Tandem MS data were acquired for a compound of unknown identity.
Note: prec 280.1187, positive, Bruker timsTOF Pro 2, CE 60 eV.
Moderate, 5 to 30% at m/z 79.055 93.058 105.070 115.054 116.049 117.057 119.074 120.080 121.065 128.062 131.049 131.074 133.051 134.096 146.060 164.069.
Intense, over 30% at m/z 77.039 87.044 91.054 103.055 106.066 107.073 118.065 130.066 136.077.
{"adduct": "[M+H]+", "formula": "C14H17NO5", "smiles": "O1CCOC(C(=O)Nc2cc(C(=O)O)c(C)cc2C)C1"}
